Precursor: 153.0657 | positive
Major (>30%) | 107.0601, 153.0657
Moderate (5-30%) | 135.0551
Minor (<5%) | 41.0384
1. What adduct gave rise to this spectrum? [M+H]+
2. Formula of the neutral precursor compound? C7H8N2O2
3. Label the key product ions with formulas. 135.0551 C7H7N2O+; 107.0601 C6H7N2+; 41.0384 C3H5+
4. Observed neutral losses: H2O (water) to 135.0551; CH2O2 (formic acid (or H2O + CO)) to 107.0601
5. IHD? 5
6. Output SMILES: C=CCn1ccnc1C(=O)O
7. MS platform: Orbitrap ID-X
8. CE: NCE 20
